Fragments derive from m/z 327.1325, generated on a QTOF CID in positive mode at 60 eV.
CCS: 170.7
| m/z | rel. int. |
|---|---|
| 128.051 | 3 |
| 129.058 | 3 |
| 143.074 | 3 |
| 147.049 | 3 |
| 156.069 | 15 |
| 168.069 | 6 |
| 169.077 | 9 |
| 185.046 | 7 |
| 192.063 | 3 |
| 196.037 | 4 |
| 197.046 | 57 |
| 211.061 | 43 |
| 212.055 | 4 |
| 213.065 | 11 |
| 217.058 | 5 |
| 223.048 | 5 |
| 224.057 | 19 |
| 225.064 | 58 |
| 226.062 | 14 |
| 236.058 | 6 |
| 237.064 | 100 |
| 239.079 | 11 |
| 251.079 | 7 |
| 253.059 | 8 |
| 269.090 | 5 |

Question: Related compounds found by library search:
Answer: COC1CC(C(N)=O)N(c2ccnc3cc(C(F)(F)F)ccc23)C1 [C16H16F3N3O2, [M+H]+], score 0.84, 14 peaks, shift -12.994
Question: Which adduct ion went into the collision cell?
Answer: [M+H]+
Question: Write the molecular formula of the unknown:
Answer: C16H17F3N2O2
Question: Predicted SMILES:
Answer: COC1CC(CO)N(c2ccnc3cc(C(F)(F)F)ccc23)C1
